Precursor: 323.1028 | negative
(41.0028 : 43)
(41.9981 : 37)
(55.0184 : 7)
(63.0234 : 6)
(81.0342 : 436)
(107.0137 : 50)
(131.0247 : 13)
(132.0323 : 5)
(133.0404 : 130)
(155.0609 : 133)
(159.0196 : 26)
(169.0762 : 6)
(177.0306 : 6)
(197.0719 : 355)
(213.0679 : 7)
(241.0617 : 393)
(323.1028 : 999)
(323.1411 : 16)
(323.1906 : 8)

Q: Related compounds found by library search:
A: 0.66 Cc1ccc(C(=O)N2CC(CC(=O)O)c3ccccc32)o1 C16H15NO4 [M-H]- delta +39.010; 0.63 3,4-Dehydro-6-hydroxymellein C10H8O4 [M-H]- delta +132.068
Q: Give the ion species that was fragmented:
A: [M-H]-
Q: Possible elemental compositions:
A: C11H18F6N2S (+1.8 ppm), C11H13FN8O3 (+1.9 ppm), C18H16N2O4 (-2.9 ppm); 32 CHNOPSFCl formulas within 5 ppm
Q: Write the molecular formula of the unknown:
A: C18H16N2O4
Q: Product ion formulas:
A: 241.0617 C13H9N2O3-; 197.0719 C12H9N2O-; 155.0609 C10H7N2-; 133.0404 C7H5N2O-; 81.0342 C5H5O-
Q: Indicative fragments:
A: 41.9981 = cyanate
Q: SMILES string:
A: Cc1ccc(C(=O)Nc2ccccc2NC(=O)c2ccc(C)o2)o1
Q: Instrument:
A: Orbitrap ID-X
Q: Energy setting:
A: NCE 20/45/60 merged
